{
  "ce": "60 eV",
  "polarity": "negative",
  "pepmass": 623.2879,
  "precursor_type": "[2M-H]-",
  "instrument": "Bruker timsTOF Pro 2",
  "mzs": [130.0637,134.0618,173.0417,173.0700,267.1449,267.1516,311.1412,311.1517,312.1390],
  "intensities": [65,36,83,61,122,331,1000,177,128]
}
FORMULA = C18H20N2O3
SMILES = Cn1ccc2c(C(=O)N3CCC4(CC3)CC4C(=O)O)cccc21
